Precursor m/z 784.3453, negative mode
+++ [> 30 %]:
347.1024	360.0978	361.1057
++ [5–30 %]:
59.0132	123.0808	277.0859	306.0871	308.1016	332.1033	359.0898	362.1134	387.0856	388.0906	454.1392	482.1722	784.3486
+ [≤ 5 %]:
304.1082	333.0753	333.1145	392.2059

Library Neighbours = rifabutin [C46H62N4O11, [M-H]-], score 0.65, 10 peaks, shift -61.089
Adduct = [M-H]-
Formula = C43H51N3O11
Precursor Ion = C43H50N3O11-
Fragments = 59.0132 C2H3O2-
Class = Macrolactams
Name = Rifaximin
Smiles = c1c(C)ccn2c1nc1c3c4c5c(C)c(O)c3c(O)c(c12)NC(=O)C(C)=CC=CC(C)C(O)C(C)C(O)C(C)C(OC(C)=O)C(C)C(OC)C=COC(C)(O5)C4=O
Instrument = Orbitrap ID-X
Collision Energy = NCE 20/45/60 merged
